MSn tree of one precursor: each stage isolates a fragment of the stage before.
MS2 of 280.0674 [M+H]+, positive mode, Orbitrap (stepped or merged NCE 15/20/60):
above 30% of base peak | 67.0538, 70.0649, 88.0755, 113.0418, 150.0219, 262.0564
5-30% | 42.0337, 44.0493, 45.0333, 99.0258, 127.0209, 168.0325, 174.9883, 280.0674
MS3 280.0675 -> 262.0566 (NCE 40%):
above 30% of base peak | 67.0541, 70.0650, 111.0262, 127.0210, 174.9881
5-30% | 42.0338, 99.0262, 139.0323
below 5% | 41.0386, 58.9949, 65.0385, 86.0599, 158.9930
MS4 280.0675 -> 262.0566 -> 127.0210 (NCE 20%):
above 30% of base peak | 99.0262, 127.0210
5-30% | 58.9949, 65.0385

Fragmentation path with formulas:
C10H18NO4S2+ -(H2O)-> C10H16NO3S2+
{"formula": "C10H17NO4S2", "smiles": "Cc1cc(S(=O)(=O)N(CCO)CCO)sc1C"}
